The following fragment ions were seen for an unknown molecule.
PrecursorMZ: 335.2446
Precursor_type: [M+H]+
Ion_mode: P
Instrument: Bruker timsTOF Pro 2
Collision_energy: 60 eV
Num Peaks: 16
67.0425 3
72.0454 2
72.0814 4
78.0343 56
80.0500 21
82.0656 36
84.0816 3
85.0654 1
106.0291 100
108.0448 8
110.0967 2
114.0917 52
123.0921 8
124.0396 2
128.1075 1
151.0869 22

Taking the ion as [M+H]+, the neutral mass is 335.2446 - 1.0073 = 334.2373 Da.
Formula: C18H30N4O2, +1.3 ppm, RDBE 6 (one of 14 candidates at 10 ppm).
Fragment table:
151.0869 C8H11N2O+, loss of C10H20N2O
123.0921 C7H11N2+, loss of C11H20N2O2
114.0917 C6H12NO+, loss of C12H19N3O
108.0448 C6H6NO+, loss of C12H25N3O
106.0291 C6H4NO+, loss of C12H27N3O
82.0656 C5H8N+, loss of C13H23N3O2
80.0500 C5H6N+, loss of C13H25N3O2
78.0343 C5H4N+, loss of C13H27N3O2
72.0814 C4H10N+, loss of C14H21N3O2
Cleavage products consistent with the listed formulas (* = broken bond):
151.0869 *Cc1ccc(C(=O)N(C)C)[nH]1
108.0448 *Cc1ccc(C(*)=O)[nH]1
106.0291 *Cc1ccc(C(*)=O)[nH]1
82.0656 *CN1CCCC1
Candidate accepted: COC1CC(CN2CCCC2)N(Cc2ccc(C(=O)N(C)C)[nH]2)C1, C18H30N4O2.
